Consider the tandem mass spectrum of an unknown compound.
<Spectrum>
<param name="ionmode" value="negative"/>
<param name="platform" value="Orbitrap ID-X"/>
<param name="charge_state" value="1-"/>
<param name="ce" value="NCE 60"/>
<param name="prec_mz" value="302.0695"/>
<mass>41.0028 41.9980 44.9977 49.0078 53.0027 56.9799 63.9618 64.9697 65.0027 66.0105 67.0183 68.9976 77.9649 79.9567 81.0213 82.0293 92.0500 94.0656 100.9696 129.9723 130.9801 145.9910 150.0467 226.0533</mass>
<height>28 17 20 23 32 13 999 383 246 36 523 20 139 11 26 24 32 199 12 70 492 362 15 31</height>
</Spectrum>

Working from [M-H]-: M = 302.0695 + 1.0073 = 303.0768 Da.
For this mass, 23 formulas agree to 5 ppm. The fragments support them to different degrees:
C7H18ClN5O4S -0.1 ppm, 92%
C13H18FNO2S2 +1.6 ppm, 74%
C10H19F2NO3S2 -2.2 ppm, 91%
C12H17NO6S -2.9 ppm, 100%
Chosen: C12H17NO6S. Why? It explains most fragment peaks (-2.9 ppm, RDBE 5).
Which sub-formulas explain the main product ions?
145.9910 C4H4NO3S-, loss of C8H12O3
130.9801 C4H3O3S-, loss of C8H13NO3
67.0183 C4H3O-, loss of C8H13NO5S
64.9697 HO2S-, loss of C12H15NO4
63.9618 O2S-, loss of C12H16NO4
Suggested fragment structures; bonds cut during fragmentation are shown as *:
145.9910 *N(*)S(=O)(=O)c1ccoc1
130.9801 *S(=O)(=O)c1ccoc1
67.0183 *c1ccoc1
Final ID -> COCC1(C(=O)O)CCN(S(=O)(=O)c2ccoc2)CC1 | C12H17NO6S
